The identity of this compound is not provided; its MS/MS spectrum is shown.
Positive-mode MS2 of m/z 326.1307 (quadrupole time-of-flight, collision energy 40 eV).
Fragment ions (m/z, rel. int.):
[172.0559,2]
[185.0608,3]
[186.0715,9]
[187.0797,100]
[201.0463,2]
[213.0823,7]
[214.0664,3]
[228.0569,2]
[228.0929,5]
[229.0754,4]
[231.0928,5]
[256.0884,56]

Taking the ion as [M+H]+, the neutral mass is 326.1307 - 1.0073 = 325.1234 Da.
Elemental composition C18H16FN3O2 (+2.4 ppm, RDBE 12), picked from 46 formulas within 10 ppm.
Explaining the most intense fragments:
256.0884 C14H11FN3O+, loss of C4H6O
228.0929 C13H11FN3+, loss of C5H6O2
187.0797 C12H10FN+, loss of C6H7N2O2
186.0715 C12H9FN+, loss of C6H8N2O2
Likely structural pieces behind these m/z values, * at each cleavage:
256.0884 *c1noc(-c2cc(C3CC3)nc3ccc(F)cc23)n1
187.0797 *c1cc(C2CC2)nc2ccc(F)cc12
186.0715 *c1cc(C2CC2)nc2ccc(F)cc12
The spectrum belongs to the C18H16FN3O2 compound n1oc(-c2cc(C3CC3)nc3ccc(F)cc23)nc1C1CCOC1.
